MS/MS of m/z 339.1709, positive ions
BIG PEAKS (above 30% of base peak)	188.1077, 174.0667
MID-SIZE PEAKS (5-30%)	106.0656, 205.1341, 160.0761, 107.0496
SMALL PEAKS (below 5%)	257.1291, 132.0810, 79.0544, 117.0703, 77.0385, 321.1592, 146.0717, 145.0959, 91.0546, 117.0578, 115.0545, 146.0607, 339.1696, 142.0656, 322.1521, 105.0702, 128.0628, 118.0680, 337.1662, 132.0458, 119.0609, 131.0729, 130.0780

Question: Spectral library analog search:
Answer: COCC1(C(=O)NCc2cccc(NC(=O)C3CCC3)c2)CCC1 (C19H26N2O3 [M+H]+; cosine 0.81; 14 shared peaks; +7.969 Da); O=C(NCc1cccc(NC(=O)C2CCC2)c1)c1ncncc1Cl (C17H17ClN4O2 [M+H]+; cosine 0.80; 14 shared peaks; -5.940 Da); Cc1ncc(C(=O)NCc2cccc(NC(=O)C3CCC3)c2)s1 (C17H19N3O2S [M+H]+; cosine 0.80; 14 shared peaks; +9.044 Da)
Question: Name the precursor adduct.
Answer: [M+H]+
Question: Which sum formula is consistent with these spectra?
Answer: C20H22N2O3
Question: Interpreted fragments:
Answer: 205.1341 C12H17N2O+; 188.1077 C12H14NO+; 106.0656 C7H8N+
Question: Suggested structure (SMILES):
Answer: O=C(Cc1ccccc1O)NCc1cccc(NC(=O)C2CCC2)c1
Question: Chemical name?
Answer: N-(3-{[2-(2-hydroxyphenyl)acetamido]methyl}phenyl)cyclobutanecarboxamide
Question: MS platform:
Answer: Bruker timsTOF Pro 2
Question: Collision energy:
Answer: stepped 20/40/60 eV
Question: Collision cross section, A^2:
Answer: 182.1
